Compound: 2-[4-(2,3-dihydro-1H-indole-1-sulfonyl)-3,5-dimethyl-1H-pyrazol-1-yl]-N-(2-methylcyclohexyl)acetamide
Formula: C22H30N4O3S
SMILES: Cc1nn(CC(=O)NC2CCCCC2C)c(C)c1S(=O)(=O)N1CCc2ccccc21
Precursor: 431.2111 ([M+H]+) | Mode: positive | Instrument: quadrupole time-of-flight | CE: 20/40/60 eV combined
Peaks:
```text
91.056, 5
97.102, 6
109.077, 17
118.066, 47
119.074, 72
153.091, 7
154.098, 5
155.029, 9
173.039, 5
200.050, 8
216.045, 4
218.060, 3
249.185, 12
290.097, 3
296.144, 3
312.139, 14
314.155, 14
335.119, 16
431.212, 100
```
